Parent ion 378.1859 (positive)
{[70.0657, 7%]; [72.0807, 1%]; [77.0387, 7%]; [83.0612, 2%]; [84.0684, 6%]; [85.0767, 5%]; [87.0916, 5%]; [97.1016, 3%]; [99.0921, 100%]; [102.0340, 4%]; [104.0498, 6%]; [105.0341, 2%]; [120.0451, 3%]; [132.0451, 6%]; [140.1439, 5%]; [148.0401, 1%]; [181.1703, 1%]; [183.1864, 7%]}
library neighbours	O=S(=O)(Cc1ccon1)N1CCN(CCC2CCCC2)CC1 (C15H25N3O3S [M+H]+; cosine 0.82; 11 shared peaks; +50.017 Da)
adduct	[M+H]+
candidate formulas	C19H27N3O3S (+3.5 ppm), C14H25F2N7OS (-6.1 ppm), C16H29ClFN5S (-8.0 ppm); 67 CHNOPSFCl formulas within 10 ppm
formula	C19H27N3O3S
fragments	183.1864 C11H23N2+; 99.0921 C5H11N2+; 77.0387 C6H5+
rdbe	8
groups	tertiary amine, sulfonamide, benzene ring, piperazine
smiles	O=S(=O)(Cc1noc2ccccc12)N1CCN(CC2CCCCC2)CC1
name	3-({[4-(cyclohexylmethyl)piperazin-1-yl]sulfonyl}methyl)-1,2-benzoxazole
instrument	Bruker timsTOF Pro 2
collision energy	60 eV
